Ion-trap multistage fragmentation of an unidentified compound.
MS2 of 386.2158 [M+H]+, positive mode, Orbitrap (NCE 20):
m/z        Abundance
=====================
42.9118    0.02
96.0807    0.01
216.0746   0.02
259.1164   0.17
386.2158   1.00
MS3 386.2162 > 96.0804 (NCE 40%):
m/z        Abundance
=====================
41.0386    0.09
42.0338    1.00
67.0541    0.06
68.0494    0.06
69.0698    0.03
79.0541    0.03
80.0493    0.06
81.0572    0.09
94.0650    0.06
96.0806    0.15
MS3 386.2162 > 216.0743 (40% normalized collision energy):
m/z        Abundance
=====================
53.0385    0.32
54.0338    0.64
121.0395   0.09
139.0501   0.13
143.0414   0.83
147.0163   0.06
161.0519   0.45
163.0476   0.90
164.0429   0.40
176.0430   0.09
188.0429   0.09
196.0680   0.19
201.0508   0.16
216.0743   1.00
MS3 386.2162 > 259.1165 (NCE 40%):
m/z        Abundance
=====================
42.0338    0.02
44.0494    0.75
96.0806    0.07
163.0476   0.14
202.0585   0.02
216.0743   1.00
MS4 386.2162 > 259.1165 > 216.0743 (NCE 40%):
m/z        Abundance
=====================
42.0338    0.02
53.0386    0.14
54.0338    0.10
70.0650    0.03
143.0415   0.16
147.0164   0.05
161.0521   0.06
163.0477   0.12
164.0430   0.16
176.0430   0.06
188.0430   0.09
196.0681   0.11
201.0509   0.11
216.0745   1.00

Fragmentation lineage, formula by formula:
C18H27F3N5O+ -(C12H17F3N4O)-> C6H10N+
C18H27F3N5O+ -(C9H18N2O)-> C9H9F3N3+
C18H27F3N5O+ -(C7H13NO)-> C11H14F3N4+ -(C2H5N)-> C9H9F3N3+
Which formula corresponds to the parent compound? C18H26F3N5O
Report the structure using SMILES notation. C1CCCCN(C(=O)CN2CCC(Nc3cc(C(F)(F)F)ncn3)CC2)C1
